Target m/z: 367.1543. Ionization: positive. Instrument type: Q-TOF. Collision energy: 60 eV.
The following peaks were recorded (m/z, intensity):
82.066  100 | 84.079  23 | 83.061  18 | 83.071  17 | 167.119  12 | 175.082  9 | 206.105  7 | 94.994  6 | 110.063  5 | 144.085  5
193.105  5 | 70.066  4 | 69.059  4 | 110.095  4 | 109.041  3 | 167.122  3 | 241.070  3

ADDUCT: [M+Na]+
FORMULA: C18H21FN4O2
NAME: 2-(2-{3-[(4-fluorophenyl)methyl]-1,2,4-oxadiazol-5-yl}pyrrolidin-1-yl)-N-(prop-2-en-1-yl)acetamide
SMILES: C=CCNC(=O)CN1CCCC1c1nc(Cc2ccc(F)cc2)no1
